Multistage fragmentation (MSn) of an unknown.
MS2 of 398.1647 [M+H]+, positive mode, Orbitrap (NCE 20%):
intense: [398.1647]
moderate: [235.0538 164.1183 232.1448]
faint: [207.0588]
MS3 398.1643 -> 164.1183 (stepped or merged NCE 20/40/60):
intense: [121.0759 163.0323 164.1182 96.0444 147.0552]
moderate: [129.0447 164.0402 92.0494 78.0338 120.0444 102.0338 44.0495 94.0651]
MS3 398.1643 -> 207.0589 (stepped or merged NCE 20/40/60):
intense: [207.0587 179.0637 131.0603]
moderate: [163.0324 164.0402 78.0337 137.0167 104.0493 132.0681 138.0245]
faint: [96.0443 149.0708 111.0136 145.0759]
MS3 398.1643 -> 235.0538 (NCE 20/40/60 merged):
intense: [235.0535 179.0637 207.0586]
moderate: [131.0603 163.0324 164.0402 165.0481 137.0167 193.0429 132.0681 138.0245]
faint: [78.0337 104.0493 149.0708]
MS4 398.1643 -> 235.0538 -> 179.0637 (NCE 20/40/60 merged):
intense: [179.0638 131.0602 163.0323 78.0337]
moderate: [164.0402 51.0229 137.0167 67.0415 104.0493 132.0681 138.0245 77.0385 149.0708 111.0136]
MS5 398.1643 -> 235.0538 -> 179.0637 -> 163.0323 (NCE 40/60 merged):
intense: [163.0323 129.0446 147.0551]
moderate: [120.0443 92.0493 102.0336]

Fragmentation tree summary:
C20H24N5O2S+ -(C11H10N2O2S)-> C9H14N3+
C20H24N5O2S+ -(C10H13N3O)-> C10H11N2OS+
C20H24N5O2S+ -(C9H13N3)-> C11H11N2O2S+ -(C2O2)-> C9H11N2S+ -(CH4)-> C8H7N2S+
{"formula": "C20H23N5O2S", "smiles": "O=C(CCCN1C(=O)CSc2ncccc21)N1CCN(c2ccccn2)CC1", "name": "1-{4-OXO-4-[4-(PYRIDIN-2-YL)PIPERAZIN-1-YL]BUTYL}-1H,2H,3H-PYRIDO[2,3-B][1,4]THIAZIN-2-ONE"}
